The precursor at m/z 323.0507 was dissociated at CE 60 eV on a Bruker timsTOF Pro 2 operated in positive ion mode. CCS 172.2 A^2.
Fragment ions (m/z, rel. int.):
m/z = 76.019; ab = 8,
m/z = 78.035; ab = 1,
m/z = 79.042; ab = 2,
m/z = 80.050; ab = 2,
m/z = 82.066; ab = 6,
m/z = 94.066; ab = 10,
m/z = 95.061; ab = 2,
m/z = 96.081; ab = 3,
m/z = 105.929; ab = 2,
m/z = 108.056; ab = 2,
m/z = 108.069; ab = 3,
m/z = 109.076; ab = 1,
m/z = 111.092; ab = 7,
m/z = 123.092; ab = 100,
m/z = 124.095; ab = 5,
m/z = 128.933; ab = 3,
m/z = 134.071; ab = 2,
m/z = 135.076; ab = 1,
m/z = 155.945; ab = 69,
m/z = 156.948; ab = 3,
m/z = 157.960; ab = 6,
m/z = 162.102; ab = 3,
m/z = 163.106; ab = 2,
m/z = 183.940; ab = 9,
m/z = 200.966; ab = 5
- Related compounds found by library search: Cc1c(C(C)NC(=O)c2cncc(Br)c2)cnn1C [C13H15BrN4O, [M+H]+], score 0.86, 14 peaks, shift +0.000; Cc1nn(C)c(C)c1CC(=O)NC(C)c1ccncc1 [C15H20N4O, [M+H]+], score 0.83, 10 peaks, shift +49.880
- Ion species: [M+H]+
- What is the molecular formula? C13H15BrN4O
- Deduced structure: Cc1nn(C)c(C)c1CNC(=O)c1cncc(Br)c1
